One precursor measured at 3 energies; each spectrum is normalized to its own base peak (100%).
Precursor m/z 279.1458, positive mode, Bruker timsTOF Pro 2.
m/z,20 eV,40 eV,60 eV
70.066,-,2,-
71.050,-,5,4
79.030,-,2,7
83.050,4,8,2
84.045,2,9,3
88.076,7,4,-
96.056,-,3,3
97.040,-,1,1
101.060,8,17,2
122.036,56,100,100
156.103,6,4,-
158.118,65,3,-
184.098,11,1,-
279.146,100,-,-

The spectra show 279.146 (C13H19N4O3+) as the strongest signal at low energy, with 122.036 (C5H4N3O+) taking its place at high energy.
Q: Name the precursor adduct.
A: [M+H]+
Q: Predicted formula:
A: C13H18N4O3
Q: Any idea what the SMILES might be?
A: O=C(Nc1cccnn1)N1CC(C)OC2(CCOC2)C1
